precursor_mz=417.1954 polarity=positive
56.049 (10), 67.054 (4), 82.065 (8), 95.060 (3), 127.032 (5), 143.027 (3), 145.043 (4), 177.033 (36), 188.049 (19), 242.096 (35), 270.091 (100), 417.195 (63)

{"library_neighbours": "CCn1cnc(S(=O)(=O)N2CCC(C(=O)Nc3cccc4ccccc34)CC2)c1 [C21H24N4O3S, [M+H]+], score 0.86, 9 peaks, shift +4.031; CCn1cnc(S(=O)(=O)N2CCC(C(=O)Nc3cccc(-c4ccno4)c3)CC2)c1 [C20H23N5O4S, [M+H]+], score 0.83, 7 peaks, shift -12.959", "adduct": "[M+H]+", "candidate_formulas": "C21H28N4O3S (-0.2 ppm), C14H34ClN6O2PS (-2.1 ppm), C16H28F4N4O2S (+2.9 ppm), C18H29FN4O4S (-3.0 ppm); 61 CHNOPSFCl formulas within 5 ppm", "formula": "C21H28N4O3S", "precursor_ion": "C21H29N4O3S+", "smiles": "CCn1cnc(S(=O)(=O)N2CCC(C(=O)Nc3cccc4c3CCCC4)CC2)c1", "instrument": "Orbitrap ID-X, MSn scans merged into one pseudo-MS2", "collision_energy": "merged NCE 20/30/40/60"}
